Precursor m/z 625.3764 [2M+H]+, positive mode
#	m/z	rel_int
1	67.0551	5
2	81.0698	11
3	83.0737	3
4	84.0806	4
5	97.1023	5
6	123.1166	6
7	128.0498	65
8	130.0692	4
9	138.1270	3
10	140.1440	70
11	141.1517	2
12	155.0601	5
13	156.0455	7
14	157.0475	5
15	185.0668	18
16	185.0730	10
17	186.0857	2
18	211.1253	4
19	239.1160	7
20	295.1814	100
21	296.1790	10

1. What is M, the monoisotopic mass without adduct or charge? 312.1838
2. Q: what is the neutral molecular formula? C19H24N2O2
3. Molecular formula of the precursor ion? C38H49N4O4+
4. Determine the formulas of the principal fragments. 295.1814 C19H23N2O+, 140.1440 C9H18N+, 128.0498 C9H6N+
5. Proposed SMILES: CC(C)CC1(CO)CCCN1C(=O)c1nccc2ccccc12
6. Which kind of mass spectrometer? Bruker timsTOF Pro 2
7. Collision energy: 60 eV
8. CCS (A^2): 245.8
